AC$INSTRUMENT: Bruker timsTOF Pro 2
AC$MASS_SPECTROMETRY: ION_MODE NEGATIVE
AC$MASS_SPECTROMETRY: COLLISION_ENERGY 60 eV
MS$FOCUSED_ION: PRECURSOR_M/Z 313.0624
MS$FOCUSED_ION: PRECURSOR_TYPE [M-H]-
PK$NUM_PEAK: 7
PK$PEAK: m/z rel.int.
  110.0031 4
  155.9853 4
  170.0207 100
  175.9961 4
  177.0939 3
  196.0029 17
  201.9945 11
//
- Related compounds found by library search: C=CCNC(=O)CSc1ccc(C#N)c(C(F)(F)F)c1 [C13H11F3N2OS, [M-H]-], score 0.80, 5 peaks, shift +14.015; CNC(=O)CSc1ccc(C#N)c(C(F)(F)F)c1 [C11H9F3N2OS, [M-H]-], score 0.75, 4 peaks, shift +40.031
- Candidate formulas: C13H24Cl2S2 (+0.1 ppm), C14H13F3N2OS (-1.2 ppm), C9H19N2O6PS (-1.5 ppm), C14H10F4N2O2 (+5.8 ppm), C6H14F4N4O4S (+7.9 ppm); 74 CHNOPSFCl formulas within 10 ppm
- What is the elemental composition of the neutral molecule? C14H13F3N2OS
- Fragment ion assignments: 201.9945 C8H3F3NS-; 196.0029 C9H4F2NS-; 175.9961 C9H3FNS-; 170.0207 C8H3F3N-; 155.9853 C7H2F2S-
- SMILES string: N#Cc1ccc(SCC(=O)NCC2CC2)cc1C(F)(F)F
